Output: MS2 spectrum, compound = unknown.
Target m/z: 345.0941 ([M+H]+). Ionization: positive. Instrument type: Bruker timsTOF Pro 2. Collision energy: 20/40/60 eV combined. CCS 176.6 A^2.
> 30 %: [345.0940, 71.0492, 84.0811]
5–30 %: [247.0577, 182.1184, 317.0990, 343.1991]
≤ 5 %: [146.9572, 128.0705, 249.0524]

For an [M+H]+ ion, the uncharged species has mass 345.0941 - 1.0073 = 344.0868 Da.
Formula: C14H20N2O4S2, +1.1 ppm, RDBE 6 (one of 99 candidates at 10 ppm).
Can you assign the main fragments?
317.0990 C13H21N2O3S2+, loss of carbon monoxide (CO)
247.0577 C9H15N2O2S2+, loss of C5H6O2
182.1184 C10H16NO2+, loss of C4H5NO2S2
146.9572 C4H3O2S2+, loss of C10H18N2O2
84.0811 C5H10N+, loss of C9H11NO4S2; tetrahydropyridinium (piperidine type)
71.0492 C4H7O+, loss of C10H14N2O3S2
Cleaved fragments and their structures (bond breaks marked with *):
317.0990 *CCC(*)C(=O)N1CCC(NS(=O)(=O)c2cccs2)CC1
247.0577 *N1CCC(NS(=O)(=O)c2cccs2)CC1
182.1184 *C1CCN(C(=O)C2CCCO2)CC1
146.9572 *S(=O)(=O)c1cccs1
Spectrum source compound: O=C(C1CCCO1)N1CCC(NS(=O)(=O)c2cccs2)CC1, C14H20N2O4S2.
